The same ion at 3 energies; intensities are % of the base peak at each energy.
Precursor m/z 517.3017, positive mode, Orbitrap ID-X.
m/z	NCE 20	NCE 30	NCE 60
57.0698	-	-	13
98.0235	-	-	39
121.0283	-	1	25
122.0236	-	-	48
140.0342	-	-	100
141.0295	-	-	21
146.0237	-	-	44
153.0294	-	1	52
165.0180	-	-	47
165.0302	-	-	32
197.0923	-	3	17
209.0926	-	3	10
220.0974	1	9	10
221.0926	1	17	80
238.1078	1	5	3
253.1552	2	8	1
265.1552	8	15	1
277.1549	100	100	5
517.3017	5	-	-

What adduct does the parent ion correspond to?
[M+H]+
What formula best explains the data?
C27H40N4O6
Write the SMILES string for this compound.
C(CC)CN1C(=O)C(=CC=CC2C(=O)N(CCCC)C(=O)N(CCCC)C2=O)C(=O)N(CCCC)C1=O
Identify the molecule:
DiBAC4(3)
